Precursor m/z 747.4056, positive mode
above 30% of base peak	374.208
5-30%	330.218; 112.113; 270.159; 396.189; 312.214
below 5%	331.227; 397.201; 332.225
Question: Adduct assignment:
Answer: [2M+H]+
Question: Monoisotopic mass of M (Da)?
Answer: 373.2002
Question: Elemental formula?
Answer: C20H27N3O4
Question: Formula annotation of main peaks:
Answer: 374.208 C20H28N3O4+; 330.218 C19H28N3O2+; 270.159 C16H20N3O+; 112.113 C7H14N+
Question: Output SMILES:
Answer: O=C(CN1CCCCCC1)Nc1cccc(NC(=O)C2(C(=O)O)CCC2)c1
Question: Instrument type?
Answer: Bruker timsTOF Pro 2
Question: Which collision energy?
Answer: 20/40/60 eV combined
Question: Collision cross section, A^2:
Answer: 275.4
